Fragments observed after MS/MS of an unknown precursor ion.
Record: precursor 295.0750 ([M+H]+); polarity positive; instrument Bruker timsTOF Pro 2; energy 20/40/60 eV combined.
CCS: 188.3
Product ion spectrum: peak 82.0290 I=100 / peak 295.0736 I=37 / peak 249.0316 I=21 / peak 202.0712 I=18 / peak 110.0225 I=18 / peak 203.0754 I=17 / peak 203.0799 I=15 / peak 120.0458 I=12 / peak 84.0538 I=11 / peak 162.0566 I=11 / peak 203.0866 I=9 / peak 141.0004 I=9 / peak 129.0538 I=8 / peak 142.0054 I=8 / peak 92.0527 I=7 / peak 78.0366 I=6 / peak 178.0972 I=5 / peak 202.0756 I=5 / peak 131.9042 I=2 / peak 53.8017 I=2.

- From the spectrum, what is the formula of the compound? C13H14N2O4S
- Proposed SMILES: CCS(=O)(=O)c1ccc(NC(=O)c2cc(C)no2)cc1
